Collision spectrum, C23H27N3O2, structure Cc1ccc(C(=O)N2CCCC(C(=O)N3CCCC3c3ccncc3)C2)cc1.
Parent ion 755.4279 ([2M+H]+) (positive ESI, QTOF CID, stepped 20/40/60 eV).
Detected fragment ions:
• 119.0497 → 21 "C8H7O+",
• 230.1178 → 13 "C14H16NO2+",
• 378.2189 → 100 "C23H28N3O2+"
CCS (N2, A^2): 273.2
